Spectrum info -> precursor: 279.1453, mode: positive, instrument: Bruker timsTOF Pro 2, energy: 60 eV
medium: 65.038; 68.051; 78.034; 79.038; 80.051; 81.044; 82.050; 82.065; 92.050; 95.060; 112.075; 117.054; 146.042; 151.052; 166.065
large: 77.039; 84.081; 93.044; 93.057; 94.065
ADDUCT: [M+H]+
FORMULA: C13H18N4O3
SMILES: COc1ncc(NC(=O)C2CCNCC2)cc1C(N)=O
NAME: 2-methoxy-5-(piperidine-4-amido)pyridine-3-carboxamide
